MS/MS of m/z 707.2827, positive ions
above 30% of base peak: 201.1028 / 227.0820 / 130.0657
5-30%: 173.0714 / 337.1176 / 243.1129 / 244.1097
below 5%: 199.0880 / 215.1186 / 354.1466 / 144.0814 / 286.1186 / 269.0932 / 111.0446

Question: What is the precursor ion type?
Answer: [2M+H]+
Question: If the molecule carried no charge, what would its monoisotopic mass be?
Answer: 353.1376
Question: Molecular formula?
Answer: C19H19N3O4
Question: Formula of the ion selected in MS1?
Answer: C38H39N6O8+
Question: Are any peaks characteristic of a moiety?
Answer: 130.0657 = indolylmethyl (quinolinium)
Question: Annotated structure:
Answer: NC(=O)c1cn(CC(=O)N2CCOCC2c2ccco2)c2ccccc12
Question: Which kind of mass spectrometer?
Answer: Bruker timsTOF Pro 2
Question: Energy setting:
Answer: 60 eV
Question: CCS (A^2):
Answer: 257.4
